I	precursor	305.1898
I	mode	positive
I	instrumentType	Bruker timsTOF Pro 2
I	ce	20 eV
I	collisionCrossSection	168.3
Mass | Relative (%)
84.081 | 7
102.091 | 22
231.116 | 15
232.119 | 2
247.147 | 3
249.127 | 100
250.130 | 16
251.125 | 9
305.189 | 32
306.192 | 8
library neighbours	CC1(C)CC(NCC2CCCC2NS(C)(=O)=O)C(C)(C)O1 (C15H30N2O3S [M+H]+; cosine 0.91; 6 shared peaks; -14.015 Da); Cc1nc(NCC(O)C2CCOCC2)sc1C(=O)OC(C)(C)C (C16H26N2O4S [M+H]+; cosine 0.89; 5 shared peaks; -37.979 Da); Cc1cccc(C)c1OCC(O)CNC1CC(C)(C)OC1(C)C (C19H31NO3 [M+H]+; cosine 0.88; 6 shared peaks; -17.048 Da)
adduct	[M+H]+
formula	C14H28N2O3S
smiles	N(CC1CCN(S(C)(=O)=O)C1)C1CC(C)(C)OC1(C)C
